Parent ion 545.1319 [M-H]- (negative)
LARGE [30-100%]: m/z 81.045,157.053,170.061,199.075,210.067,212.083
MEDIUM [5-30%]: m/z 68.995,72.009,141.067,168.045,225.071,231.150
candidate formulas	C25H22ClF3N6O3 (-0.4 ppm), C21H20F6N8OS (+1.2 ppm), C21H23N8O8P (+2.8 ppm); 339 CHNOPSFCl formulas within 5 ppm
formula	C25H22ClF3N6O3
precursor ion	C25H21ClF3N6O3-
fragments	212.083 C12H10N3O-, 210.067 C12H8N3O-, 81.045 C4H5N2-
rdbe	16
class	Organic acids and derivatives > Carboxylic acids and derivatives > Amino acids, peptides, and analogues
groups	carboxylic acid; primary amine; benzene ring; pyrazole; pyrimidine; trifluoromethyl; aryl chloride
smiles	Cc1ccn(-c2cc(Cl)ccc2C(Oc2cc(-c3ccc(CC(N)C(=O)O)cc3)nc(N)n2)C(F)(F)F)n1
name	Telotristat
instrument	Orbitrap ID-X
collision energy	NCE 60
